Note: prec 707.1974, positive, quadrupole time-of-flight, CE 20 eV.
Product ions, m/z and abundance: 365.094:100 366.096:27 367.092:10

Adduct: [2M+Na]+
Formula: C18H18N2O3S
